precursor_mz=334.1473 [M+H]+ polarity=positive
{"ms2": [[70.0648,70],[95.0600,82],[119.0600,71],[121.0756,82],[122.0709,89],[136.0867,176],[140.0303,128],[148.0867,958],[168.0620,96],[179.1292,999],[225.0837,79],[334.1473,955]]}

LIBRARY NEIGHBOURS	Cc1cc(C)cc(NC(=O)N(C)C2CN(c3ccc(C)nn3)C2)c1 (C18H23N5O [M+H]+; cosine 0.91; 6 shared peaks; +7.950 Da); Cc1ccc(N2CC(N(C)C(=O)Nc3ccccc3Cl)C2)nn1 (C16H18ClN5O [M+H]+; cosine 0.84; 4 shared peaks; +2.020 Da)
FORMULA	C16H17F2N5O
SMILES	Cc1ccc(N2CC(N(C)C(=O)Nc3c(F)cccc3F)C2)nn1
INSTRUMENT	Orbitrap ID-X
COLLISION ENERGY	merged NCE 20/30/60
